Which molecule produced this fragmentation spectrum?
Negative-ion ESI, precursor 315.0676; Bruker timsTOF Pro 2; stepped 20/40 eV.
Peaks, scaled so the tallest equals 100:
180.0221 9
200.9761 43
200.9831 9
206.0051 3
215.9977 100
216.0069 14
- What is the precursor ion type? [M-H]-
- Determine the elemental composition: C14H18Cl2N2O2
- What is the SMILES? CN(CC(=O)NC(C)(C)C)C(=O)c1ccc(Cl)c(Cl)c1
